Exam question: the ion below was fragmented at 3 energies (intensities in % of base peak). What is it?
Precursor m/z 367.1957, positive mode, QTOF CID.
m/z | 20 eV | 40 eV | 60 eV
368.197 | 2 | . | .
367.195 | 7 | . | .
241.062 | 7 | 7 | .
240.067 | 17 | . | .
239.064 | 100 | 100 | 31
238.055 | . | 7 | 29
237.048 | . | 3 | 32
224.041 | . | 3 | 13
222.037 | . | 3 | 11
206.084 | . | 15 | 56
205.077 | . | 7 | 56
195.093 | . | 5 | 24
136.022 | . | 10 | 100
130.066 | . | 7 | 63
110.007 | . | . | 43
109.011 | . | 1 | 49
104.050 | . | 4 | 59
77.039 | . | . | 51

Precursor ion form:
[M+H]+
So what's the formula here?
C21H26N4S
Give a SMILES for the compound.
CCN1CCC(NCc2cn(-c3ccccc3)nc2-c2cccs2)CC1
